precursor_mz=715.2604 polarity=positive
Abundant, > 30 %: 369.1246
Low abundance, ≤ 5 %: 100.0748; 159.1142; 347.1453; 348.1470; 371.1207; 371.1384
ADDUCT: [2M+Na]+
NEUTRAL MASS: 346.1351
FORMULA: C18H22N2O3S
PRECURSOR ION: C36H44N4NaO6S2+
FRAGMENTS: 369.1246 C18H22N2NaO3S+
SMILES: COc1cc(OC)cc(C(=O)N2CCC(c3nc(C)cs3)CC2)c1
NAME: 1-(3,5-dimethoxybenzoyl)-4-(4-methyl-1,3-thiazol-2-yl)piperidine
INSTRUMENT: Bruker timsTOF Pro 2
COLLISION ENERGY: 40 eV
CCS: 276.7
